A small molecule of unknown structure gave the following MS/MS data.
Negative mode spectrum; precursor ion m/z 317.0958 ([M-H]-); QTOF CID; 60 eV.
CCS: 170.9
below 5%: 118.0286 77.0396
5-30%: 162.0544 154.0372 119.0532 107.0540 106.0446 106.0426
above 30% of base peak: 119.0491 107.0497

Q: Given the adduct [M-H]-, what is the neutral mass? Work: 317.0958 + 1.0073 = 318.1031 Da.
My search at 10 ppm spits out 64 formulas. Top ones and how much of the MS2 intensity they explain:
C11H19ClN6OS +0.4 ppm, 100%
C10H19N6O2PS +0.9 ppm, 100%
C16H18N2O3S -2.3 ppm, 100%
C9H15FN8O2S +2.5 ppm, 100%
C9H18N8OS2 -4.5 ppm, 100%
Explained-intensity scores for C16H18N2O3S and C9H18N8OS2 are indistinguishable; the molecular formula is C16H18N2O3S (-2.3 ppm, RDBE 9).
Formulas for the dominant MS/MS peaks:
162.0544 C9H8NO2-, loss of C7H9NOS
119.0491 C8H7O-, loss of C8H10N2O2S
107.0497 C7H7O-, loss of C9H10N2O2S
106.0426 C7H6O-, loss of C9H11N2O2S
Fragment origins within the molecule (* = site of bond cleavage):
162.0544 *C(=O)NCCc1cccc(O)c1
119.0491 *CCc1cccc(O)c1
107.0497 *Cc1cccc(O)c1
106.0426 *Cc1cccc(O)c1
Output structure O=C(NCCc1cccc(O)c1)c1cnc(C2CCCO2)s1, formula C16H18N2O3S.
